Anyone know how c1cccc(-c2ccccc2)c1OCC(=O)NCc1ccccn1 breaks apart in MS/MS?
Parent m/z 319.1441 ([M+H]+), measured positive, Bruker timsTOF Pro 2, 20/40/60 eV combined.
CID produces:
319.1445  100 (C20H19N2O2+)
301.1338  10 (C20H17N2O+)
183.0809  9 (C13H11O+)
165.0702  32 (C13H9+)
155.0861  37 (C12H11+)
154.0773  9 (C12H10+)
153.0704  17 (C12H9+)
149.0713  18 (C8H9N2O+)
132.0679  12 (C8H8N2+)
131.0607  13 (C8H7N2+)
129.0702  7
128.0620  6
127.0546  6
121.0764  18 (C7H9N2+)
119.0369  8 (C7H5NO+)
115.0546  9
109.0763  14 (C6H9N2+)
107.0606  36 (C6H7N2+)
93.0571  18 (C6H7N+)
92.0497  43 (C6H6N+)
CCS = 174.2
